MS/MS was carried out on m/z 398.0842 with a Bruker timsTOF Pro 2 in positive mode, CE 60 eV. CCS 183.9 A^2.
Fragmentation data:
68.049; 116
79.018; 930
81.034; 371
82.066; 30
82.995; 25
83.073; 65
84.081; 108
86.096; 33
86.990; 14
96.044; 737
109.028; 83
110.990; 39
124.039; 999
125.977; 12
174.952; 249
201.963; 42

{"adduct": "[M+H]+", "formula": "C16H19N3O5S2", "smiles": "S(=O)(=O)(c1ccsc1C(=O)NCc1ccc(C(N)=O)o1)N1CCCCC1"}
